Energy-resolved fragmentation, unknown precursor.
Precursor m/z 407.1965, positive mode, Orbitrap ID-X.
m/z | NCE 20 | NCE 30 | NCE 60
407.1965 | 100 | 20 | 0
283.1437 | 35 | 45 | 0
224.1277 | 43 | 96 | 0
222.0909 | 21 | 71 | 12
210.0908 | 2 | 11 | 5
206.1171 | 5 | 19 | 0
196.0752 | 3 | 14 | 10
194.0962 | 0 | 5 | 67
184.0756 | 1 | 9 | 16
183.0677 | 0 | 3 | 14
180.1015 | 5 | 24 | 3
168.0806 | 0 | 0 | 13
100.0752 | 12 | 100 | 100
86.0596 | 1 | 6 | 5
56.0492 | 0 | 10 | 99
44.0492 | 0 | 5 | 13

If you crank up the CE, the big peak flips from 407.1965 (C24H27N2O4+) to 100.0752 (C5H10NO+).
PRECURSOR_TYPE: [M+H]+. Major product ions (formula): 283.1437 C17H19N2O2+, 224.1277 C12H18NO3+, 222.0909 C15H12NO+, 210.0908 C14H12NO+, 206.1171 C12H16NO2+, 196.0752 C13H10NO+, 194.0962 C14H12N+, 184.0756 C12H10NO+. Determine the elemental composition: C24H26N2O4. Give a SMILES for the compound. COc1ccccc1OCCNCC(O)COc1cccc2[nH]c3ccccc3c12. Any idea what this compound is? carvedilol.
